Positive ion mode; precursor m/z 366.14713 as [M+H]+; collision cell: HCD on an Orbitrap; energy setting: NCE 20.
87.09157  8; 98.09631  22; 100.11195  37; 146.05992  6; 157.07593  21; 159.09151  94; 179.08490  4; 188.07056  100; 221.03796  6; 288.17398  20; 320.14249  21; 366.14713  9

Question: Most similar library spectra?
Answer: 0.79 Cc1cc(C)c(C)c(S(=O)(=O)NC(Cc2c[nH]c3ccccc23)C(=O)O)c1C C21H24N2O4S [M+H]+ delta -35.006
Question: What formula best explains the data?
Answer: C17H23N3O4S
Question: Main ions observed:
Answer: 188.07056 C11H10NO2+, 159.09151 C10H11N2+, 100.11195 C6H14N+
Question: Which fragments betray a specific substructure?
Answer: 159.09151 = tryptophan immonium
Question: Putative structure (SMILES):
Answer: CC1CCN(S(=O)(=O)NC(Cc2c[nH]c3ccccc23)C(=O)O)CC1
